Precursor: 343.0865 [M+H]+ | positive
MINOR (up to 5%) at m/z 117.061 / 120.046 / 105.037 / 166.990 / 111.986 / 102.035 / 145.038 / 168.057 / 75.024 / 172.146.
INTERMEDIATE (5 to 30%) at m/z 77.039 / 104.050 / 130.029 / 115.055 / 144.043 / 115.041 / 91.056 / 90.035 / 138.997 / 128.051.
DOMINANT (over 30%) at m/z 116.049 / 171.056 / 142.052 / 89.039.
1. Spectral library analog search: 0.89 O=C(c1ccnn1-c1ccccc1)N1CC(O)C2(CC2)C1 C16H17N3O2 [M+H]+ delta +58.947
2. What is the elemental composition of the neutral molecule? C16H14N4O3S
3. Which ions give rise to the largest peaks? 171.056 C10H7N2O+; 166.990 C6H3N2O2S+; 138.997 C5H3N2OS+; 128.051 C9H6N+; 77.039 C6H5+
4. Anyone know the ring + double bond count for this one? 12
5. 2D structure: COC(=O)c1sc(NC(=O)c2ccnn2-c2ccccc2)nc1C
6. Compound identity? methyl 4-methyl-2-(1-phenyl-1H-pyrazole-5-amido)-1,3-thiazole-5-carboxylate
7. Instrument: Bruker timsTOF Pro 2
8. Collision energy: 60 eV
9. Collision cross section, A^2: 175.7
